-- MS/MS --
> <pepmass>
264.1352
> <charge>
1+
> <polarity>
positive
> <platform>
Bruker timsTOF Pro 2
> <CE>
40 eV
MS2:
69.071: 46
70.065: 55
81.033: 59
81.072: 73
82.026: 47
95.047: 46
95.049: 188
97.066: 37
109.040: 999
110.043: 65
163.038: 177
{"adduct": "[M+H-H2O]+", "neutral_mass": "281.1376", "formula": "C13H19N3O4", "groups": "carboxylic acid, amide, pyrazole", "smiles": "Cn1cc(C(=O)NCC(C(=O)O)C2CCOCC2)cn1"}
